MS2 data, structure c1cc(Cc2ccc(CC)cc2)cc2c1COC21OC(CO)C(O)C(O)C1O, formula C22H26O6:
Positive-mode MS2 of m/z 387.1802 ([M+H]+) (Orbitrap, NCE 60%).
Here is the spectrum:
45.0332 [126] | 57.0331 [24] | 73.0279 [34] | 79.0536 [27] | 91.0537 [298] | 103.0536 [24] | 105.0693 [113] | 115.0538 [25] | 117.0694 [114] | 119.0849 [1000] | 133.0642 [138] | 165.0693 [48] | 178.0773 [48] | 179.0851 [30] | 180.0927 [56] | 181.1008 [23] | 191.0851 [29] | 192.0928 [64] | 221.1320 [33] | 237.1265 [24]
